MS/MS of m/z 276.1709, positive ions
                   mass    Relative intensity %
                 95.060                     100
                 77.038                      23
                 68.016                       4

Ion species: [M+H-CH3OH]+
Candidate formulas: C16H25N3O3 (+0.8 ppm), C9H25N9OS (-1.4 ppm), C14H27F2N3S (+1.5 ppm), C9H22FN9O2 (+5.8 ppm); 14 CHNOPSFCl formulas within 10 ppm
Molecular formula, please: C16H25N3O3
Which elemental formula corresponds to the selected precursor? C15H22N3O2+
Tentative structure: COC1CCCC1C1COCCN1C(=O)Cc1cnn(C)c1
MS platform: Bruker timsTOF Pro 2
Which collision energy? 60 eV
CCS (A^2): 161.5
